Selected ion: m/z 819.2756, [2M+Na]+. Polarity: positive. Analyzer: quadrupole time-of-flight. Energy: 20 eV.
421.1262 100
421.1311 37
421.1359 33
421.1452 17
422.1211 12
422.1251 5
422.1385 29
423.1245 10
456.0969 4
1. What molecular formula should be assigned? C20H22N4O3S
